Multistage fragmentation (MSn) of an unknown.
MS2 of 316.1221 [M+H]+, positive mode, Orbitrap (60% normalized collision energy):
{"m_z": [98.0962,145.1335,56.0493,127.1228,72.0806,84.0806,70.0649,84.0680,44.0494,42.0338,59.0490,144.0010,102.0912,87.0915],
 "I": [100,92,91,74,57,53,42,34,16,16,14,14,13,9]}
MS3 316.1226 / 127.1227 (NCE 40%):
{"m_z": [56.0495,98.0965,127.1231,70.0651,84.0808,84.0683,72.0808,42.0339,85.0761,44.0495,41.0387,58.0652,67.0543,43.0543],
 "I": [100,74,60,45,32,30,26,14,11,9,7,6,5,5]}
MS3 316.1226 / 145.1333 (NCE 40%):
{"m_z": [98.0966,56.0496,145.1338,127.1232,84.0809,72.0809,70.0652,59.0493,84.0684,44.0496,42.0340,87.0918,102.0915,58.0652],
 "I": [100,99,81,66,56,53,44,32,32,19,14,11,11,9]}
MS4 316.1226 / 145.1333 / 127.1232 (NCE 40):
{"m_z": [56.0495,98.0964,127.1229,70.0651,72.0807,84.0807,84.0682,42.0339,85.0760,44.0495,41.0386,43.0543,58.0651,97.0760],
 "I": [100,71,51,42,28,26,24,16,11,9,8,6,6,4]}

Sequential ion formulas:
C14H20ClFN3O2+, minus C7H5ClFNO2 gives C7H15N2+
C14H20ClFN3O2+, minus C7H3ClFNO gives C7H17N2O+, minus H2O gives C7H15N2+
FORMULA: C14H19ClFN3O2
SMILES: CC(O)CN1CCN(C(=O)Nc2cc(F)cc(Cl)c2)CC1
